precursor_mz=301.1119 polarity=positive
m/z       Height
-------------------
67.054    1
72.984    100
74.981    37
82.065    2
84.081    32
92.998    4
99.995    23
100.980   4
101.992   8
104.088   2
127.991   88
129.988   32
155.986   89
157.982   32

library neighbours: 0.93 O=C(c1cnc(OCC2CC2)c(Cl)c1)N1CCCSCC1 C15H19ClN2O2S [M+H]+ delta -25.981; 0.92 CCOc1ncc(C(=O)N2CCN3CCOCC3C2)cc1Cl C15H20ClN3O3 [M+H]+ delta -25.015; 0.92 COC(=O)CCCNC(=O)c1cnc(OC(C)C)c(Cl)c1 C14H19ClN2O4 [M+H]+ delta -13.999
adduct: [M+H]+
formula: C14H18ClFN2O2
fragments: 155.986 C6H3ClNO2+; 84.081 C5H10N+
name: 3-chloro-5-(3-fluoropiperidine-1-carbonyl)-2-(propan-2-yloxy)pyridine
smiles: C1(F)CCCN(C(=O)c2cnc(OC(C)C)c(Cl)c2)C1
instrument: Bruker timsTOF Pro 2
collision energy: 60 eV
ccs: 171.7
